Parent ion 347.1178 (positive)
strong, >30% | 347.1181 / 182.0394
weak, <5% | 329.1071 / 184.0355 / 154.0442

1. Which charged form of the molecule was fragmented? [M+H]+
2. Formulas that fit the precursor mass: C16H18N4O3S (+1.6 ppm), C19H14F4N2 (+3.5 ppm), C14H23ClF3O2P (+8.4 ppm), C14H28Cl2O3S (-8.9 ppm); 91 CHNOPSFCl formulas within 10 ppm
3. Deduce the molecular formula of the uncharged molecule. C16H18N4O3S
4. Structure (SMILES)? C=CCn1cnnc1SCC(=O)Nc1ccc2c(c1)OCCCO2
5. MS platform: Bruker timsTOF Pro 2
6. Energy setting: 20 eV
7. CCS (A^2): 183.9
